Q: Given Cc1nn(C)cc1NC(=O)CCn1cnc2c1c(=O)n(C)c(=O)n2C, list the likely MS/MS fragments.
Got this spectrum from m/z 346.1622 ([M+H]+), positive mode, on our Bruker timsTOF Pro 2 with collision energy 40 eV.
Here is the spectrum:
m/z 81.0448 intensiteit 4 = C4H5N2+
m/z 95.0609 intensiteit 10 = C5H7N2+
m/z 109.0403 intensiteit 5 = C5H5N2O+
m/z 110.0717 intensiteit 12 = C5H8N3+
m/z 112.0873 intensiteit 13 = C5H10N3+
m/z 123.0559 intensiteit 31 = C6H7N2O+
m/z 124.0508 intensiteit 6 = C5H6N3O+
m/z 136.0511 intensiteit 4 = C6H6N3O+
m/z 137.0828 intensiteit 5 = C6H9N4+
m/z 148.0873 intensiteit 58 = C8H10N3+
m/z 166.0980 intensiteit 35 = C8H12N3O+
m/z 178.0615 intensiteit 50 = C8H8N3O2+
m/z 181.0724 intensiteit 100 = C7H9N4O2+
m/z 193.0726 intensiteit 76 = C8H9N4O2+
m/z 207.0519 intensiteit 4
m/z 235.0833 intensiteit 15 = C10H11N4O3+
CCS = 184.3
